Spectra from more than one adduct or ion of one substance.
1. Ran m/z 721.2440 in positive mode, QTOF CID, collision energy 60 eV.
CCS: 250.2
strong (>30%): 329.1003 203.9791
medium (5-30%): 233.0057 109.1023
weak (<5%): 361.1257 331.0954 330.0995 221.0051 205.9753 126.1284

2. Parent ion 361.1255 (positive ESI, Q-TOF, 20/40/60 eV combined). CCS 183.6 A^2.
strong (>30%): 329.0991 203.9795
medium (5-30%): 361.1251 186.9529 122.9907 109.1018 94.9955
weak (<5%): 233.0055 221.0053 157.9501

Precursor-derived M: 360.1184 from 721.2440 as [2M+H]+; 360.1182 from 361.1255 as [M+H]+.
FORMULA: C15H24N2O4S2
FRAGMENTS: from the [M+H]+ precursor, 329.0991 C14H21N2O3S2+; 203.9795 C6H6NO3S2+; 186.9529 C6H3O3S2+; 122.9907 C6H3OS+; 109.1018 C8H13+
SMILES: CCCC1(COC)CCCN1C(=O)c1sc(S(N)(=O)=O)cc1C
NAME: 5-[2-(methoxymethyl)-2-propylpyrrolidine-1-carbonyl]-4-methylthiophene-2-sulfonamide
